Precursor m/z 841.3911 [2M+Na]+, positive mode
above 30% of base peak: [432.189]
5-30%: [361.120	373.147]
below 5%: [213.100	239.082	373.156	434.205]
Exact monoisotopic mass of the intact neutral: 409.2002
Write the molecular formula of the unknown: C23H27N3O4
Functional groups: amide, methoxy, benzene ring, pyrrolidine
Can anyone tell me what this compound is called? 3-acetamido-3-(4-methoxyphenyl)-N-[2-(pyrrolidine-1-carbonyl)phenyl]propanamide
Report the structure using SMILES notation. COc1ccc(C(CC(=O)Nc2ccccc2C(=O)N2CCCC2)NC(C)=O)cc1
Which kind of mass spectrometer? Bruker timsTOF Pro 2
Which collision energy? 60 eV
Collision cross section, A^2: 286.6
